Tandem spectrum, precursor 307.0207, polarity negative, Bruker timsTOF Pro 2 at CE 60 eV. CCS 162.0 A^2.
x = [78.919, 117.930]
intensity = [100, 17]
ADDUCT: [M-H]-
FORMULA: C12H13BrN4O
FRAGMENTS: 78.919 Br-
DIAGNOSTIC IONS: 78.919 = bromide
SMILES: c1(Br)c(C(C)C)n[nH]c1C(=O)Nc1ccncc1
NAME: 4-bromo-3-(propan-2-yl)-N-(pyridin-4-yl)-1H-pyrazole-5-carboxamide
